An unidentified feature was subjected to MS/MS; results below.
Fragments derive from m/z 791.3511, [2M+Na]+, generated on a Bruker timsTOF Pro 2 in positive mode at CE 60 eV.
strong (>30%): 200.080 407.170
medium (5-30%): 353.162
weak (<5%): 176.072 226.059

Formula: C20H24N4O4
Smiles: CCCc1c(C(=O)Nc2cccc(N3CCNC3=O)c2)[nH]c(C)c1C(=O)OC
